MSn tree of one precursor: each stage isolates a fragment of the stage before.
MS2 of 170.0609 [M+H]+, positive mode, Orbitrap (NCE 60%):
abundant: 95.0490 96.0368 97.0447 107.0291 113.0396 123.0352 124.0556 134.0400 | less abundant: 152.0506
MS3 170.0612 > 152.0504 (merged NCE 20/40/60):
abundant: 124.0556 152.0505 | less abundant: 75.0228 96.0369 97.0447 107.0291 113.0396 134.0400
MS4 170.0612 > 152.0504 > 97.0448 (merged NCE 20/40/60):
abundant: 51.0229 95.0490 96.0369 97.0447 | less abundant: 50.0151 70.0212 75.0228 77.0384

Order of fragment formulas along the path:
C8H9FNO2+ -(H2O)-> C8H7FNO+ -(C2HNO)-> C6H6F+
What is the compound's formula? C8H8FNO2
Suggested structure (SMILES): c1(C(=O)O)cc(F)ccc1NC
